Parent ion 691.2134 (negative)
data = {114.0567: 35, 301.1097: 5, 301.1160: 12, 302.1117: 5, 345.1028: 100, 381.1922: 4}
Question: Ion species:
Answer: [2M-H]-
Question: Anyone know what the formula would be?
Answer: C16H18N4O3S
Question: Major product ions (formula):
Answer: 345.1028 C16H17N4O3S-; 114.0567 C5H8NO2-
Question: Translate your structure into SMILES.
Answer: Cc1ccc(Cc2nnc(NC(=O)N3CCC(C(=O)O)C3)s2)cc1
Question: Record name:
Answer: 1-({5-[(4-methylphenyl)methyl]-1,3,4-thiadiazol-2-yl}carbamoyl)pyrrolidine-3-carboxylic acid
Question: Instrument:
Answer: Bruker timsTOF Pro 2
Question: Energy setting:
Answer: 20 eV
Question: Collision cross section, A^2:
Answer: 256.9
